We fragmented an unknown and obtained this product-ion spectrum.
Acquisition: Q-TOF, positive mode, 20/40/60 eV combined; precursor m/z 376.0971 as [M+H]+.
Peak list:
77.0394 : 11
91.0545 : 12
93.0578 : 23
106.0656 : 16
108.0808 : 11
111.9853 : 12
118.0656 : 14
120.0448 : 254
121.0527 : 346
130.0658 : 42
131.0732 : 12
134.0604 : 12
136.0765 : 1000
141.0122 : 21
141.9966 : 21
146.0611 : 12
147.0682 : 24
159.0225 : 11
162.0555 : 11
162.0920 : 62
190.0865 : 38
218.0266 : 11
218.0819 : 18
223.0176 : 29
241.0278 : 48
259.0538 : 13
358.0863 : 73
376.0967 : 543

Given [M+H]+, one obtains M = 376.0971 - 1.0073 = 375.0898 Da.
With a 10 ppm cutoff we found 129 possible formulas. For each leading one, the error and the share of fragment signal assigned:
C16H15FN5O3P +0.5 ppm, 97%
C14H18FN3O6S -0.6 ppm, 99%
C10H17N9O3S2 +0.7 ppm, 96%
C16H23FNO2PS2 +1.7 ppm, 97%
C17H17N3O5S +2.5 ppm, 97%
Same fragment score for C17H17N3O5S and C14H18FN3O6S; reported formula C17H17N3O5S (error +2.5 ppm, RDBE 11).
Main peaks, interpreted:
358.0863 C17H16N3O4S+, loss of water (H2O)
241.0278 C9H9N2O4S+, loss of C8H9NO
162.0920 C10H12NO+, loss of C7H6N2O4S
136.0765 C8H10NO+, loss of C9H8N2O4S
130.0658 C9H8N+, loss of C8H10N2O5S
121.0527 C7H7NO+, loss of C10H11N2O4S
120.0448 C7H6NO+, loss of C10H12N2O4S
For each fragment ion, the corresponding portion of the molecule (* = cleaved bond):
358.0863 *C(=O)c1csc(CNC(=O)C2CC(=O)N(c3ccccc3OC)C2)n1
241.0278 *C(=O)CC(*)C(=O)NCc1nc(C(=O)O)cs1
136.0765 *CN(*)c1ccccc1OC
121.0527 *N(*)c1ccccc1OC
The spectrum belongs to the C17H17N3O5S compound C(=O)(NCc1nc(C(=O)O)cs1)C1CC(=O)N(c2ccccc2OC)C1.
